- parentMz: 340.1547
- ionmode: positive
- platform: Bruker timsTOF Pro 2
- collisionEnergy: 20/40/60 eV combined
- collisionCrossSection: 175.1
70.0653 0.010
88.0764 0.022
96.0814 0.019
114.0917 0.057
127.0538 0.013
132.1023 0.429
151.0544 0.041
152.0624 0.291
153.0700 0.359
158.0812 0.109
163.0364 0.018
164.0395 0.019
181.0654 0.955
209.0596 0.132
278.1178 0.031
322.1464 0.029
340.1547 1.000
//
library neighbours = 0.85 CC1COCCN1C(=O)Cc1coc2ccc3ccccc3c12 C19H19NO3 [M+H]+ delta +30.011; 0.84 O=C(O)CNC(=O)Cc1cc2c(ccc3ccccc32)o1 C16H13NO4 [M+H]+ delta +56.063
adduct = [M+H]+
formula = C20H21NO4
fragments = 209.0596 C14H9O2+; 181.0654 C13H9O+; 153.0700 C12H9+; 152.0624 C12H8+; 132.1023 C6H14NO2+
smiles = CC1COC(CO)CN1C(=O)Cc1cc2c(ccc3ccccc32)o1
name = 1-[2-(hydroxymethyl)-5-methylmorpholin-4-yl]-2-{naphtho[2,1-b]furan-2-yl}ethan-1-one
